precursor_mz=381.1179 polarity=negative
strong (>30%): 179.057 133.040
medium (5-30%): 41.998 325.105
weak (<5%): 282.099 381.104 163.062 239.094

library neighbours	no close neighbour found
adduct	[M-H]-
formula	C15H14N10O3
fragments	282.099 C14H12N5O2-, 179.057 C7H7N4O2-, 133.040 C7H5N2O-, 41.998 CNO-
diagnostic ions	41.998 = cyanate
smiles	Cn1ccnc1C1(CNC(=O)c2ccc(-c3nn[nH]n3)cn2)NC(=O)NC1=O
instrument	Orbitrap ID-X
collision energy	NCE 30
